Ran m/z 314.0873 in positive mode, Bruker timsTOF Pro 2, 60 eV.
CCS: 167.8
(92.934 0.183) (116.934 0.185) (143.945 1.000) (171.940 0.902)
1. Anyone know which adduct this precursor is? [M+H]+
2. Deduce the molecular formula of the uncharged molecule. C13H20BrN3O
3. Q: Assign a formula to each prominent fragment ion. 171.940 C5H3BrNO+, 143.945 C4H3BrN+
4. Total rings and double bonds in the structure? 5
5. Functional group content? amide, primary amine, piperidine, aryl bromide
6. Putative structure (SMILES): CC(C)n1cc(Br)cc1C(=O)N1CCC(N)CC1
